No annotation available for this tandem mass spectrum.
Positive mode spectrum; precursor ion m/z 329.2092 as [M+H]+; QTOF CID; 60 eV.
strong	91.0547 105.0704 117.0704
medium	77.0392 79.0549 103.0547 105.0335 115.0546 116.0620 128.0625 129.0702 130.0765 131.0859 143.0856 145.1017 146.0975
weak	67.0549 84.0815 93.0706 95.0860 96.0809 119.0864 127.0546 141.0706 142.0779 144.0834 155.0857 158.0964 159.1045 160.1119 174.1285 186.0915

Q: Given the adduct [M+H]+, what is the neutral mass? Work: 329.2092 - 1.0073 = 328.2019 Da.
10 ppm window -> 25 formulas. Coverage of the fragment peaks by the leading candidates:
C17H24N6O +2.3 ppm, 98%
C22H26F2 +5.1 ppm, 91%
C21H28O3 -5.9 ppm, 92%
Second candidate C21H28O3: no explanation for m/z 146.0975. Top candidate C17H24N6O: C10H12N+.
Most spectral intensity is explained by C17H24N6O; it sits at +2.3 ppm with RDBE 9.
Peak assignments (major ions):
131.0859 C10H11+, loss of C7H14N6O
129.0702 C10H9+, loss of C7H16N6O
117.0704 C9H9+, loss of C8H16N6O
115.0546 C9H7+, loss of C8H18N6O
105.0704 C8H9+, loss of C9H16N6O
103.0547 C8H7+, loss of C9H18N6O
91.0547 C7H7+, loss of C10H18N6O
79.0549 C6H7+, loss of C11H18N6O
77.0392 C6H5+, loss of C11H20N6O; phenyl
It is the C17H24N6O compound drawn as Cn1nnc(CNC(=O)N2CCCC(C)(c3ccccc3)CC2)n1.
